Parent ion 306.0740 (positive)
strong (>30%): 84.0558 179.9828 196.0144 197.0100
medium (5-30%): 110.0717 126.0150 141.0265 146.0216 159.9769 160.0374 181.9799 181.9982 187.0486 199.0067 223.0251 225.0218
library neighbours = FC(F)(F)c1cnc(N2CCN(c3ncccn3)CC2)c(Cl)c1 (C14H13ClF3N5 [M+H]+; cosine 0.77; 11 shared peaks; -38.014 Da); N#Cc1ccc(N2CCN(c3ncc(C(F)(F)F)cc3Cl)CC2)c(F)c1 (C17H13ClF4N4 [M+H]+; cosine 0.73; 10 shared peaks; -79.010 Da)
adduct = [M+H]+
formula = C11H11ClF3N5
groups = pyridine; trifluoromethyl; aryl chloride
smiles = CC(Nc1ncc(C(F)(F)F)cc1Cl)c1nncn1C
name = 3-chloro-N-[1-(4-methyl-4H-1,2,4-triazol-3-yl)ethyl]-5-(trifluoromethyl)pyridin-2-amine
instrument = Bruker timsTOF Pro 2
collision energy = 60 eV
ccs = 164.9
